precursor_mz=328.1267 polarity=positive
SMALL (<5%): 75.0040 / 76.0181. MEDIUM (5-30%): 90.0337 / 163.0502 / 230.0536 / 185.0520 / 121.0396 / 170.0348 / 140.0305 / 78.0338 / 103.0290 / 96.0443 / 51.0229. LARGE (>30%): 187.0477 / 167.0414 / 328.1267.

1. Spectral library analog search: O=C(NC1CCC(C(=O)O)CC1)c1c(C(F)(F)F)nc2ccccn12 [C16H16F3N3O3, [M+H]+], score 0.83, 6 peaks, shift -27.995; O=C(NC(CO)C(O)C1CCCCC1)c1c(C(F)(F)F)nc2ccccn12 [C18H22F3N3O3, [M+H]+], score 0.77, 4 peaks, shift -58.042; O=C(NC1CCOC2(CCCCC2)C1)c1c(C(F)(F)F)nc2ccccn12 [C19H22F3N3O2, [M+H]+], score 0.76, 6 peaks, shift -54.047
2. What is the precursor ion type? [M+H]+
3. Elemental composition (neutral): C15H16F3N3O2
4. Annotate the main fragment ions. 230.0536 C9H7F3N3O+, 187.0477 C8H6F3N2+, 170.0348 C9H4N3O+, 167.0414 C8H5F2N2+, 78.0338 C5H4N+
5. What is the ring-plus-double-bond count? 8
6. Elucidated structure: O=C(NC1CCC(O)CC1)c1c(C(F)(F)F)nc2ccccn12
7. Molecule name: N-[(1r,4r)-4-hydroxycyclohexyl]-2-(trifluoromethyl)imidazo[1,2-a]pyridine-3-carboxamide
8. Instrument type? Orbitrap ID-X, MSn scans merged into one pseudo-MS2
9. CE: NCE 20/40/45/60 merged
